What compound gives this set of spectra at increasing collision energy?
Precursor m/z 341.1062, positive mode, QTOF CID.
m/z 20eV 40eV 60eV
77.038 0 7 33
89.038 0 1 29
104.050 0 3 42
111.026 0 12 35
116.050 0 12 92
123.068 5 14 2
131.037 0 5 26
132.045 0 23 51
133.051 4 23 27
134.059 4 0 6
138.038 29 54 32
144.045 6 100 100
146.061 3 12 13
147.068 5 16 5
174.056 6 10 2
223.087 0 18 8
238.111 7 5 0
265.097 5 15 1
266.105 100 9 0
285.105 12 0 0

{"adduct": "[M+H]+", "fragments": "138.038 C7H8NS+, 111.026 C6H7S+, 104.050 C7H6N+, 89.038 C7H5+, 77.038 C6H5+", "formula": "C17H16N4O2S", "smiles": "COc1cccc(-n2cc(C(=O)Nc3ccc(SC)cc3)nn2)c1"}
